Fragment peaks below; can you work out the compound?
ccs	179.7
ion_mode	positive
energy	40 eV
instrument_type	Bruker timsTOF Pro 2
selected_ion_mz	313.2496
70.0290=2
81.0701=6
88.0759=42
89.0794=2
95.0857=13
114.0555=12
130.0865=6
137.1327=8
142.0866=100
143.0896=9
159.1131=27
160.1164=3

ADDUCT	[M+H]+
FORMULA	C17H32N2O3
SMILES	C1(C)CC(C)(C)CC(CO)(NCCC(=O)N2CCOCC2)C1
